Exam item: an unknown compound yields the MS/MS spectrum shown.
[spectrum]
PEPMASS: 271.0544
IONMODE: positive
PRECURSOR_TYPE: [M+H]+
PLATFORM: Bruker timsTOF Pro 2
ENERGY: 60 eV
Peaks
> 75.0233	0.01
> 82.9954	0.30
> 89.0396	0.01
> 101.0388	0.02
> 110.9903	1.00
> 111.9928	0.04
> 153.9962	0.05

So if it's [M+H]+, the molecule itself is 271.0544 - 1.0073 = 270.0471 Da.
Formula: C14H10N2O2S, +3.1 ppm, RDBE 11 (one of 39 candidates at 10 ppm).
So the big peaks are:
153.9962 C6H4NO2S+, loss of C8H7N
110.9903 C5H3OS+, loss of C9H8N2O
82.9954 C4H3S+, loss of C10H8N2O2
The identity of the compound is C#Cc1cccc(NC(=O)c2ccc(C(N)=O)s2)c1, formula C14H10N2O2S.
